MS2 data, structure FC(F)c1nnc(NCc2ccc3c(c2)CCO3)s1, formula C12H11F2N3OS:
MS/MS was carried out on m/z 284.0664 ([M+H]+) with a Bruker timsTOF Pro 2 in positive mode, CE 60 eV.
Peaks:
77.0394,39% 79.0549,20% 91.0561,4% 103.0543,25% 104.0632,4% 105.0705,35%
107.0498,3% 115.0546,4% 133.0660,100%
CCS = 232.2
